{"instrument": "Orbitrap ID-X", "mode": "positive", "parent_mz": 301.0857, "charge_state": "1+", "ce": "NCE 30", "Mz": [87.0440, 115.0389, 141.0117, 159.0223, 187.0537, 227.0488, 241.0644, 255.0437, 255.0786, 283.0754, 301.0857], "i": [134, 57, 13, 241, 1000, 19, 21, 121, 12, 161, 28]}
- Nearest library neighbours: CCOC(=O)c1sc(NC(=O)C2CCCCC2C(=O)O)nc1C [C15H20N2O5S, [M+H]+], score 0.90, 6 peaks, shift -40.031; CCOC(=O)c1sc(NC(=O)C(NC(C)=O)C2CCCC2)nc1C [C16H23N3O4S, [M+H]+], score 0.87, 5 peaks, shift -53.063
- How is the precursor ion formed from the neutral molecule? [M+H]+
- State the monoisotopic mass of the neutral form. 300.0780
- Deduce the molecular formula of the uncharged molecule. C12H16N2O5S
- Interpreted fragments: 283.0754 C12H15N2O4S+, 255.0437 C10H11N2O4S+, 187.0537 C7H11N2O2S+, 159.0223 C5H7N2O2S+, 87.0440 C4H7O2+
- Report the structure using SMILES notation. C(C)OC(=O)c1sc(NC(=O)CCCC(=O)O)nc1C
